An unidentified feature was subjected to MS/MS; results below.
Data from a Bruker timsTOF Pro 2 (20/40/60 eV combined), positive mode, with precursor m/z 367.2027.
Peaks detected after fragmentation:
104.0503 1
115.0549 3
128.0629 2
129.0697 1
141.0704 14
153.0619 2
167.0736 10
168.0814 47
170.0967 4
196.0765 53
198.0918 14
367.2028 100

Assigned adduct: [M+H]+. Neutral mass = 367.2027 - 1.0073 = 366.1954 Da.
Searched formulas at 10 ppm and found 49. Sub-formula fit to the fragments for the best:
C15H26N8OS +1.1 ppm, 63%
C22H26N2O3 +3.0 ppm, 98%
C17H24F2N6O -6.9 ppm, 64%
The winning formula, C22H26N2O3, shows a +3.0 ppm deviation and RDBE 11.
Fragment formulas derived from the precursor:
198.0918 C13H12NO+, loss of C9H15NO2
196.0765 C13H10NO+, loss of C9H17NO2
170.0967 C12H12N+, loss of C10H15NO3
168.0814 C12H10N+, loss of C10H17NO3
167.0736 C12H9N+, loss of C10H18NO3
Fragmentation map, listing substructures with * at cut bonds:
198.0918 *C(=O)c1ccc(-c2ccccc2)nc1C
196.0765 *C(=O)c1ccc(-c2ccccc2)nc1C
170.0967 *c1ccc(-c2ccccc2)nc1C
168.0814 *c1ccc(-c2ccccc2)nc1C
Solution: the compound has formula C22H26N2O3 and SMILES Cc1nc(-c2ccccc2)ccc1C(=O)N1CC(C)OC2(CCOCC2)C1.
